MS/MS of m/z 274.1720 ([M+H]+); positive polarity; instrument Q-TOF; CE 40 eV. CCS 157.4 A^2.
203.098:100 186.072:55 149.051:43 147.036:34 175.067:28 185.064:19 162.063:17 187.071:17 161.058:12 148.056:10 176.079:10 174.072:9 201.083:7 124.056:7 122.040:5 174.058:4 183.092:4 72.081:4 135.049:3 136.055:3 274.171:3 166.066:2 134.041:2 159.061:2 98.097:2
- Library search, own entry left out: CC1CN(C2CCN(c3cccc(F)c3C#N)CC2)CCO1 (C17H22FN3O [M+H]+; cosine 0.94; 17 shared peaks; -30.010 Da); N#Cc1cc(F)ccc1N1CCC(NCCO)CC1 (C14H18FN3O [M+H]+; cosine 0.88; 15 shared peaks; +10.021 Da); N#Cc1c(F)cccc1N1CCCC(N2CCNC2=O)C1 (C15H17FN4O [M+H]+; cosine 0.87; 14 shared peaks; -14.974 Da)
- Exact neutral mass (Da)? 273.1641
- What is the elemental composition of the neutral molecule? C16H20FN3
- Major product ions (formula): 203.098 C12H12FN2+, 186.072 C12H9FN+, 175.067 C10H8FN2+, 149.051 C8H6FN2+, 147.036 C8H4FN2+
- Ring/double-bond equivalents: 8
- Canonical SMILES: N#Cc1cc(F)ccc1N1CCC(N2CCCC2)CC1
